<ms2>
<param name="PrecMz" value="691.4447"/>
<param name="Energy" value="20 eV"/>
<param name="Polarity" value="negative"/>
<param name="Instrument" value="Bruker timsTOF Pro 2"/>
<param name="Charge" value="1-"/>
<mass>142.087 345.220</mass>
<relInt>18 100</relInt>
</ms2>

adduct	[2M-H]-
formula	C20H30N2O3
groups	carboxylic acid, urea, benzene ring, piperidine
smiles	CC(C)C(CNC(=O)N1CCC(C(=O)O)C(C)C1)Cc1ccccc1
